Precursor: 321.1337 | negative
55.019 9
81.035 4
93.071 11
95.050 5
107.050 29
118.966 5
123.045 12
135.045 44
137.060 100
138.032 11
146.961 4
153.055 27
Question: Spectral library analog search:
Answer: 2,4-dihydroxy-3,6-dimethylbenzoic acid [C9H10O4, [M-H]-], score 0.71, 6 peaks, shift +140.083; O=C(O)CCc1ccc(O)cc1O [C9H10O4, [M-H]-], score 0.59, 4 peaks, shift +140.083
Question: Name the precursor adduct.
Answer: [M-H]-
Question: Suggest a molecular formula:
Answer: C17H22O6
Question: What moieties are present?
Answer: ketone, phenol, alcohol, methoxy, benzene ring
Question: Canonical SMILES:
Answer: COC1(C)C(O)C(=O)C(C)=C(Oc2cc(C)cc(O)c2C)C1O
Question: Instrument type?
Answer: Orbitrap ID-X
Question: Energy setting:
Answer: NCE 60%
